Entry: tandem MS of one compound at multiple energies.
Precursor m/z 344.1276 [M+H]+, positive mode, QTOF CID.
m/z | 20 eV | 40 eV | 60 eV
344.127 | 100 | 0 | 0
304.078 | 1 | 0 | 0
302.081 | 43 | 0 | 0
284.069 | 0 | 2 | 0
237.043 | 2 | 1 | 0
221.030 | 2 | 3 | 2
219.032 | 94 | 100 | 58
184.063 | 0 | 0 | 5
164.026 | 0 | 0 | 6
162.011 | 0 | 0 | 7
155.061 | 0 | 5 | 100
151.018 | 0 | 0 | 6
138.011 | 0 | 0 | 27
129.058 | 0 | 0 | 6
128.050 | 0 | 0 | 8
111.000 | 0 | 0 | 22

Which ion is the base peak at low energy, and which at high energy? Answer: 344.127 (C17H19ClN5O+) and 155.061 (C10H7N2+), respectively.
{"fragments": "302.081 C14H13ClN5O+; 219.032 C11H8ClN2O+; 155.061 C10H7N2+; 111.000 C6H4Cl+", "formula": "C17H18ClN5O", "smiles": "Cc1cn(-c2ccccc2Cl)nc1C(=O)Nc1cnn(C(C)C)c1", "name": "1-(2-chlorophenyl)-4-methyl-N-[1-(propan-2-yl)-1H-pyrazol-4-yl]-1H-pyrazole-3-carboxamide"}
